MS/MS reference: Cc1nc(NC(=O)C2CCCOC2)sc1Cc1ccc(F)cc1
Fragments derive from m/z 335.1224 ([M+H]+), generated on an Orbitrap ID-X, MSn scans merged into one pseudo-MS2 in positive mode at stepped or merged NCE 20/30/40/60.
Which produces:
57.0135:5 57.0698:3[C4H9+] 63.0229:3[C5H3+] 67.0542:5[C5H7+] 83.0291:12 85.0648:3[C5H9O+] 109.0448:73[C7H6F+] 113.0598:2[C6H9O2+] 146.0526:3 223.0702:100[C11H12FN2S+] 235.0702:34[C12H12FN2S+] 249.0495:3[C12H10FN2OS+] 335.1225:37[C17H20FN2O2S+]
